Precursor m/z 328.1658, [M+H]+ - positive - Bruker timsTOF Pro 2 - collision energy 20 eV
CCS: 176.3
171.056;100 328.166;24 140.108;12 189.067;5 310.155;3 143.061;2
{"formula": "C18H21N3O3", "fragments": "310.155 C18H20N3O2+, 171.056 C10H7N2O+, 140.108 C8H14NO+", "smiles": "O=C(O)CCC1CCCCN1C(=O)c1cccc(-n2cccn2)c1"}
